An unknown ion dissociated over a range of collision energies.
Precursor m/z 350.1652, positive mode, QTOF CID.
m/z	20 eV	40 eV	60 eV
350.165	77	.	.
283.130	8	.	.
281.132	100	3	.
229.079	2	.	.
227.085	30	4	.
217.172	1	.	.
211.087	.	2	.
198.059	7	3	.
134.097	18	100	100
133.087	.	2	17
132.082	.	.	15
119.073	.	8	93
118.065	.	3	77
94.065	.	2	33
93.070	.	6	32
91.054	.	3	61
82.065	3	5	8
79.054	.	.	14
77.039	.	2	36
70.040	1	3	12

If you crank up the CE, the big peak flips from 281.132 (C14H21N2O2S+) to 134.097 (C9H12N+).
1. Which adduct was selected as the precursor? [M+H]+
2. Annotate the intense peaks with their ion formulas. 281.132 C14H21N2O2S+, 227.085 C10H15N2O2S+, 134.097 C9H12N+, 133.087 C9H11N+, 132.082 C9H10N+, 119.073 C8H9N+, 118.065 C8H8N+, 93.070 C7H9+
3. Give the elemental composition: C16H23N5O2S
4. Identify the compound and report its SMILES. Cc1ccc(S(=O)(=O)N2CCC(n3cncn3)CC2)cc1N(C)C
